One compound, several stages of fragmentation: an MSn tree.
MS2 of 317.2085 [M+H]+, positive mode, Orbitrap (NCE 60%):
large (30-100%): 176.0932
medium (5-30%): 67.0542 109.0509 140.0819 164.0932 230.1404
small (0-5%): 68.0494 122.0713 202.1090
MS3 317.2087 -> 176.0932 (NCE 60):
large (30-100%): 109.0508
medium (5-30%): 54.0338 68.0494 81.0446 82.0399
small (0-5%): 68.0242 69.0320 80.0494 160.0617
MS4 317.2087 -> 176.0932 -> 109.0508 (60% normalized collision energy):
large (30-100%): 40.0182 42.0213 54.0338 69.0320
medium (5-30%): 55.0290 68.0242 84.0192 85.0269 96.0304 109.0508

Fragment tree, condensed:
C16H25N6O+ -(C8H15NO)-> C8H10N5+
formula: C16H24N6O
smiles: Cc1c(C)nc2ncnn2c1N1CCC(N2CCC(O)C2)CC1
